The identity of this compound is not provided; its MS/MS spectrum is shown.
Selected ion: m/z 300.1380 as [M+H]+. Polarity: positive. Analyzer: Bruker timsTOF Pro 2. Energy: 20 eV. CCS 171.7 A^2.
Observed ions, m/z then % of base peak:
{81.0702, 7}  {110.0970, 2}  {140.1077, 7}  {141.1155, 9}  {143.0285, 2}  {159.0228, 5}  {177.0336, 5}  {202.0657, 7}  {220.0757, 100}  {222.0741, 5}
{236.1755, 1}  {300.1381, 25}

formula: C13H21N3O3S
name: 9-[(1,2-dimethyl-1H-imidazol-4-yl)sulfonyl]-6-oxa-9-azaspiro[4.5]decane
smiles: Cc1nc(S(=O)(=O)N2CCOC3(CCCC3)C2)cn1C
